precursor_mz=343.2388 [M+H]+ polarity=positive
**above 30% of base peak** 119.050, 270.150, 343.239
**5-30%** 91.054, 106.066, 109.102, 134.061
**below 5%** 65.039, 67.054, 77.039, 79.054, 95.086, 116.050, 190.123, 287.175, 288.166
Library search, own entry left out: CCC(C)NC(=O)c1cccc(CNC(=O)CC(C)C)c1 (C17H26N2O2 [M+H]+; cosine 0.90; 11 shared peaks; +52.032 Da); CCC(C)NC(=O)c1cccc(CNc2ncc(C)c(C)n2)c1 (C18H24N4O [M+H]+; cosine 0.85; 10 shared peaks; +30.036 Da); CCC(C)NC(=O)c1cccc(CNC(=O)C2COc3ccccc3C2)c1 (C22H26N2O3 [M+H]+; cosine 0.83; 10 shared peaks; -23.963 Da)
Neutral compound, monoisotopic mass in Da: 342.2307
Candidate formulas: C21H30N2O2 (+2.3 ppm), C19H35O3P (-2.5 ppm), C16H30F4N2O (+6.1 ppm), C18H31F5 (-9.0 ppm); 21 CHNOPSFCl formulas within 10 ppm
Provide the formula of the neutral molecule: C21H30N2O2
Fragmentation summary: 270.150 C17H20NO2+, 134.061 C8H8NO+, 119.050 C8H7O+, 109.102 C8H13+, 91.054 C7H7+
What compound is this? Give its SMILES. CCC(C)NC(=O)c1cccc(CNC(=O)CC2CC3CCC2C3)c1
Which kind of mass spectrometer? Bruker timsTOF Pro 2
Collision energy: 20/40/60 eV combined
CCS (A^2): 189.5
